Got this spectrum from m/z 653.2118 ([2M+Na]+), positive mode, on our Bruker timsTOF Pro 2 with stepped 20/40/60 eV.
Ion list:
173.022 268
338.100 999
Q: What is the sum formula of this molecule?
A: C17H17NO5
Q: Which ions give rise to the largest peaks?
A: 338.100 C17H17NNaO5+; 173.022 C8H6NaO3+
Q: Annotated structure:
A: COC(=O)c1ccc(CNC(=O)c2cccc(OC)c2O)cc1
